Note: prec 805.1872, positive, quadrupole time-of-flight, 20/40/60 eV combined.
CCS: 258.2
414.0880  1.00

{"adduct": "[2M+Na]+", "formula": "C18H15F2N3O5"}
